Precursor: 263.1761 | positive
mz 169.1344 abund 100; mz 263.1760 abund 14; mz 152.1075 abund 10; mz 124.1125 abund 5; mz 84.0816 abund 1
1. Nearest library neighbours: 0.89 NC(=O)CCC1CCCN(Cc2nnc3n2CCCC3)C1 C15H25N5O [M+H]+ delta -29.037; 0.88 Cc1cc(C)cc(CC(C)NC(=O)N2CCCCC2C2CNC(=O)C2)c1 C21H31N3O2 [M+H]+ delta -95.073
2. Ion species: [M+H]+
3. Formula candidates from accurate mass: C8H22N8S (0.0 ppm), C12H23FN2O3 (-1.7 ppm), C15H22N2O2 (+2.7 ppm); 7 CHNOPSFCl formulas within 10 ppm
4. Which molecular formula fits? C15H22N2O2
5. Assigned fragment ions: 169.1344 C9H17N2O+; 152.1075 C9H14NO+; 124.1125 C8H14N+
6. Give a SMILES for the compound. c1(OC(C)(C)CN2CCC(C(N)=O)C2)ccccc1
7. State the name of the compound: 1-(2-methyl-2-phenoxypropyl)pyrrolidine-3-carboxamide
8. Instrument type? Bruker timsTOF Pro 2
9. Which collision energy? 20 eV
10. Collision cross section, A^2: 162.6
